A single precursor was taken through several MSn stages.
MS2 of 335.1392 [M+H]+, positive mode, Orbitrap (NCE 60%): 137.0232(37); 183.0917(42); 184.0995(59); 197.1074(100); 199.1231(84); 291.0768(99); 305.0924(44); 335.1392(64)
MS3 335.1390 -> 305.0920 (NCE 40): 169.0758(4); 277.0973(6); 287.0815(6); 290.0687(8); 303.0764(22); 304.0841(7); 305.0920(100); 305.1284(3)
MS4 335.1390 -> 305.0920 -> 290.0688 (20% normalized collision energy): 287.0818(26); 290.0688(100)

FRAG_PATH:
C20H19N2O3+ -(C2H6)-> C18H13N2O3+ -(CH3)-> C17H10N2O3+
- MolecularFormula: C20H18N2O3
- Compound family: Organoheterocyclic compounds > Benzopyrans
- Write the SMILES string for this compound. c12ccccc1nc(-c1c(C(C)C)oc3cc(O)ccc3c1=O)n2C
